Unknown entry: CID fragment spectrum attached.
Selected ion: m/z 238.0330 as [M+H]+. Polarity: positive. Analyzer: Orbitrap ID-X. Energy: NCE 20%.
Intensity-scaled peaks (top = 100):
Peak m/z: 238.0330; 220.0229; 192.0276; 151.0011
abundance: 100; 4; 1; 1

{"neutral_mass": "237.0260", "precursor_ion": "C11H9FNO2S+", "fragments": "220.0229 C11H7FNOS+", "neutral_losses": "H2O (water) to 220.0229", "formula": "C11H8FNO2S", "rdbe": "8", "groups": "carboxylic acid, benzene ring, thiazole, aryl fluoride", "smiles": "Cc1nc(C(=O)O)c(-c2ccc(F)cc2)s1"}
